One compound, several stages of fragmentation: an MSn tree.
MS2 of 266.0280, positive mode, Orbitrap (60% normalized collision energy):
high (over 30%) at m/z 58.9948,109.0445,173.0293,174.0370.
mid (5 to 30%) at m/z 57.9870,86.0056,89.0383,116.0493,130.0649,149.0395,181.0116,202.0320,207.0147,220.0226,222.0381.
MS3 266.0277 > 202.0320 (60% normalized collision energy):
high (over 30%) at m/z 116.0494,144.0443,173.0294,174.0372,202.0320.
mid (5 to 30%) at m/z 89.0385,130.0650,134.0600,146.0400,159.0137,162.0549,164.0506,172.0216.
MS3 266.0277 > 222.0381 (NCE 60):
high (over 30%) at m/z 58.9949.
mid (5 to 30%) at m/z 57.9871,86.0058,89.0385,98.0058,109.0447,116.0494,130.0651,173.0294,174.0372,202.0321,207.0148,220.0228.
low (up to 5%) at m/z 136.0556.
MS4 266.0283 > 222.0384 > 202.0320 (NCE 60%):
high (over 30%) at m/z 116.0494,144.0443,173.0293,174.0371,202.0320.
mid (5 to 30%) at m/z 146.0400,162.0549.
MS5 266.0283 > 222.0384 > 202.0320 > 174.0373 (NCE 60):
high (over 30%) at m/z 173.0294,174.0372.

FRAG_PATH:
C12H9FNO3S+ -(CHFO2)-> C11H8NOS+
C12H9FNO3S+ -(CO2)-> C11H9FNOS+ -(FH)-> C11H8NOS+ -(CO)-> C10H8NS+
{"adduct": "[M+H]+", "formula": "C12H8FNO3S", "smiles": "O=C(O)c1cnc(C=Cc2ccc(O)c(F)c2)s1", "name": "2-[2-(3-fluoro-4-hydroxyphenyl)ethenyl]-1,3-thiazole-5-carboxylic acid"}
